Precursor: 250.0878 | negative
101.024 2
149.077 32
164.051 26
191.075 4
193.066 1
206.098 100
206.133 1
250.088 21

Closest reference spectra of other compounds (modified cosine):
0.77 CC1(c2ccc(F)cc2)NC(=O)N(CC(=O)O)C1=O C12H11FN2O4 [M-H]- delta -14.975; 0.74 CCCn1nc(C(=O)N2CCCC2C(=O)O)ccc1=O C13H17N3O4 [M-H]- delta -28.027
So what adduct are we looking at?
[M-H]-
Monoisotopic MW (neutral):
251.0958
From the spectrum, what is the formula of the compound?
C13H14FNO3
What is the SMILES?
CN(Cc1ccc(F)cc1)C(=O)C1(C(=O)O)CC1
Which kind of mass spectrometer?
Orbitrap ID-X
Collision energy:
NCE 15%
